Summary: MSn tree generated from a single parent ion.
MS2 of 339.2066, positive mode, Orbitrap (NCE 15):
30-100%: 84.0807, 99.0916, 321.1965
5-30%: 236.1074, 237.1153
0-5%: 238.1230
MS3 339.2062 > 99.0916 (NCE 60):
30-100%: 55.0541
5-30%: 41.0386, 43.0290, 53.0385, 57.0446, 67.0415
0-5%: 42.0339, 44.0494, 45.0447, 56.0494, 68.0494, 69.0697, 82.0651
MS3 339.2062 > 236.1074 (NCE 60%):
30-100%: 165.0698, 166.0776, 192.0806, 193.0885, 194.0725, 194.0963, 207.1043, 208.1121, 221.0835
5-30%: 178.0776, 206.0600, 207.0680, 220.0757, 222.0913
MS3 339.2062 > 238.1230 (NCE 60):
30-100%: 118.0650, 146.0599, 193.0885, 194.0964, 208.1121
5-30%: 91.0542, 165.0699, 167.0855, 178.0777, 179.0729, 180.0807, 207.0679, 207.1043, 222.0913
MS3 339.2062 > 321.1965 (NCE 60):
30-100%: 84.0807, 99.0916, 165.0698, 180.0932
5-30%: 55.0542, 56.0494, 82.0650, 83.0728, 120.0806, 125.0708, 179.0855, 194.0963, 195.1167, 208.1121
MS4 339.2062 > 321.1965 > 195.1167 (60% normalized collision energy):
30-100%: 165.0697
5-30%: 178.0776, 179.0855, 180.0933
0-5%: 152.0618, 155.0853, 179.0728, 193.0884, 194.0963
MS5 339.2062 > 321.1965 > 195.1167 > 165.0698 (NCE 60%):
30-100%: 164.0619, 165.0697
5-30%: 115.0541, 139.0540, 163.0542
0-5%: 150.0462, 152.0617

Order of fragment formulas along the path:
C21H27N2O2+ -(C16H16O2)-> C5H11N2+
C21H27N2O2+ -(C5H13NO)-> C16H14NO+
C21H27N2O2+ -(C5H11NO)-> C16H16NO+
C21H27N2O2+ -(H2O)-> C21H25N2O+ -(C6H10N2O)-> C15H15+ -(C2H6)-> C13H9+
Identify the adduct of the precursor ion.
[M+H]+
Formula:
C21H26N2O2
Chemical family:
Benzenoids > Benzene and substituted derivatives > Diphenylmethanes
Substance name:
2-hydroxy-2,2-bis(3-methylphenyl)-N-(1-piperidinyl)acetamide
What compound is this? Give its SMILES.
Cc1cccc(C(O)(C(=O)NN2CCCCC2)c2cccc(C)c2)c1
